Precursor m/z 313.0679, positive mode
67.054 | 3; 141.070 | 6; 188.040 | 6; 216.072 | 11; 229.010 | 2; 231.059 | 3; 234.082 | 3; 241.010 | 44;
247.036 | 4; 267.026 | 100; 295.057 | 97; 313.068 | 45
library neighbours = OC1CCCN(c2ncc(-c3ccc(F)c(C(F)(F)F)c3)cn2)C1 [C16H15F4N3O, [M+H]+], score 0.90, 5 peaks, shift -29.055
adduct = [M+H]+
candidate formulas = C15H11F3O4 (-1.0 ppm), C13H16N2O3S2 (+1.2 ppm), C10H12ClF3N4O2 (+1.7 ppm), C15H15Cl2FN2 (+3.2 ppm), C8H8F4N6O3 (+3.9 ppm); 39 CHNOPSFCl formulas within 5 ppm
formula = C13H16N2O3S2
fragments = 295.057 C13H15N2O2S2+; 267.026 C11H11N2O2S2+; 247.036 C12H11N2S2+; 241.010 C9H9N2O2S2+; 216.072 C12H12N2S+
smiles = CS(=O)(=O)c1cccc2sc(N3CCCC(O)C3)nc12
instrument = Orbitrap ID-X
collision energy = 45% (normalized)
